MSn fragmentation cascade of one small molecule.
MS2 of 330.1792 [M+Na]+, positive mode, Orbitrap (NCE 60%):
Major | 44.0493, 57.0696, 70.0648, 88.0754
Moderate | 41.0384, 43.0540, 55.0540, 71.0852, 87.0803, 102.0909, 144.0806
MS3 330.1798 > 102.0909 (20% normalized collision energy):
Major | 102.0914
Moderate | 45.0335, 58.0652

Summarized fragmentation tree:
C16H25N3NaO3+ -(C11H13N2NaO2)-> C5H12NO+
formula: C16H25N3O3
smiles: COCC(C)(C)C(=O)N1CCCC(c2noc(C3CC3)n2)C1
